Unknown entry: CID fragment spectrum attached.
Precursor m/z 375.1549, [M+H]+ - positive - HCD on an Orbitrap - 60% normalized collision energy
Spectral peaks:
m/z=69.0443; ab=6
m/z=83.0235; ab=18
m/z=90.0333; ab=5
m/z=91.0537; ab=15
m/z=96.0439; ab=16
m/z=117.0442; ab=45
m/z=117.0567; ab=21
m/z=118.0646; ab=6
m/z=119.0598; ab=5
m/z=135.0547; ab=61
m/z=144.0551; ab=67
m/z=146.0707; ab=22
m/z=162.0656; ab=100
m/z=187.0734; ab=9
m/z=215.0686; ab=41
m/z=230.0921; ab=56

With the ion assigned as [M+H]+, the free molecule has mass 375.1549 - 1.0073 = 374.1476.
Candidates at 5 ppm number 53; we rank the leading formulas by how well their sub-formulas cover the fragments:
C20H18N6O2 -4.0 ppm, 100%
C12H19FN8O5 +3.7 ppm, 92%
C13H23N6O5P +2.3 ppm, 89%
C14H23ClN6O4 +1.9 ppm, 86%
C15H18F4N6O -0.5 ppm, 80%
Final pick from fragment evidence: C20H18N6O2, at -4.0 ppm, RDBE 15.
Going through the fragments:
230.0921 C12H12N3O2+, loss of C8H7N3
146.0707 C8H8N3+, loss of C12H11N3O2
144.0551 C8H6N3+, loss of C12H13N3O2
91.0537 C7H7+, loss of C13H12N6O2
90.0333 C6H4N+, loss of C14H15N5O2
69.0443 C3H5N2+, loss of C17H14N4O2
Here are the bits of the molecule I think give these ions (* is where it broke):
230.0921 *C(=O)Nc1cc(-c2cccc(OC)c2)nn1C
146.0707 *c1cccc(-n2cccn2)n1
144.0551 *c1cccc(-n2cccn2)n1
69.0443 *n1cccn1
With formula C20H18N6O2, the structure that explains the spectrum is COc1cccc(-c2cc(NC(=O)c3cccc(-n4cccn4)n3)n(C)n2)c1.
